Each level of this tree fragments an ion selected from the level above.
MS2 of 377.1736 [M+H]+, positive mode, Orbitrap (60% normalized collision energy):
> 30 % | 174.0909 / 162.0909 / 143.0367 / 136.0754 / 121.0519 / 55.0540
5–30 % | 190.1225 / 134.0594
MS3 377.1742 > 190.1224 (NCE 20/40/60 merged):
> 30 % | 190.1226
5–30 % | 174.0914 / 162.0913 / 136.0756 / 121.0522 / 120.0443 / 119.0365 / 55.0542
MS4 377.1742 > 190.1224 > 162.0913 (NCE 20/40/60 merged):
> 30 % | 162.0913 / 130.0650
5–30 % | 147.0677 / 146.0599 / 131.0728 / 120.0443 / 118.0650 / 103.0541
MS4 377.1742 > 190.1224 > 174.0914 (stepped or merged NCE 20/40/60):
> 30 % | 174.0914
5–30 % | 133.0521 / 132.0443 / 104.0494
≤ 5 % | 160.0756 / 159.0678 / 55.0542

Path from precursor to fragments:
C19H26ClN4O2+ -(C7H10ClN3O)-> C12H16NO+ -(C2H4)-> C10H12NO+
C19H26ClN4O2+ -(C7H10ClN3O)-> C12H16NO+ -(CH4)-> C11H12NO+
{"formula": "C19H25ClN4O2", "smiles": "COc1ccccc1N1CCC(NC(=O)Cn2nc(C)c(Cl)c2C)CC1"}
